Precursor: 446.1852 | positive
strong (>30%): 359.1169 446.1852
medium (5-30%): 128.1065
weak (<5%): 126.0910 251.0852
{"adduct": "[M+H]+", "candidate_formulas": "C21H27N5O4S (-1.0 ppm), C15H30Cl2FN7O3 (+1.8 ppm), C27H22F3N3 (+3.0 ppm); 89 CHNOPSFCl formulas within 5 ppm", "formula": "C21H27N5O4S", "precursor_ion": "C21H28N5O4S+", "smiles": "c1(C(=O)N(CCCN2CCOCC2)c2nc3c(OC)ccc(OC)c3s2)ccn(C)n1", "instrument": "Orbitrap ID-X", "collision_energy": "20% (normalized)"}
